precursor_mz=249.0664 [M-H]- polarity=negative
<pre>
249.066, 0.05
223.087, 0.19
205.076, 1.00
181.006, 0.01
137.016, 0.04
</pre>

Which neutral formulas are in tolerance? C12H14ClF3 (+0.3 ppm), C15H10N2O2 (-2.2 ppm), C8H10N8S (-4.9 ppm); 12 CHNOPSFCl formulas within 5 ppm. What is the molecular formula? C15H10N2O2. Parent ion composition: C15H9N2O2-. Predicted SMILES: O=C(O)c1cc(-c2cccnc2)nc2ccccc12. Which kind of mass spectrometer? Orbitrap ID-X. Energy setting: 20% (normalized).
